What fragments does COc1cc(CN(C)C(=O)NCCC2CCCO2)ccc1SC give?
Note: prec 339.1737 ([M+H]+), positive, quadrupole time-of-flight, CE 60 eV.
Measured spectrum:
167.0535 100.0 (C9H11OS+) / 151.0220 92.9 (C8H7OS+) / 152.0296 84.9 (C8H8OS+) / 107.0497 48.5 (C7H7O+)
91.0545 27.8 (C7H7+) / 119.0495 15.6 (C8H7O+) / 153.0274 14.7 / 124.0346 12.5 (C7H8S+)
135.0268 10.3 (C8H7S+) / 123.0269 9.9 (C7H7S+) / 169.0499 7.1 / 78.0467 7.1 (C6H6+)
77.0387 5.3 (C6H5+) / 154.0262 5.1 / 122.0189 4.7 (C7H6S+) / 121.0110 4.0 (C7H5S+)
